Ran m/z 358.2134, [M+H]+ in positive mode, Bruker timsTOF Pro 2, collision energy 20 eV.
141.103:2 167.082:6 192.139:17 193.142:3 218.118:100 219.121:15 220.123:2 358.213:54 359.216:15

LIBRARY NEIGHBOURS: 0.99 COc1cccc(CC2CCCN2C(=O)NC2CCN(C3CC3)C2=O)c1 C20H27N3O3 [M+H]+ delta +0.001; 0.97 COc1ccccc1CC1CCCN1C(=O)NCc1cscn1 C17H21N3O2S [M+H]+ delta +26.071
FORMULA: C20H27N3O3
SMILES: COc1ccc(CC2CCCN2C(=O)NC2CCN(C3CC3)C2=O)cc1
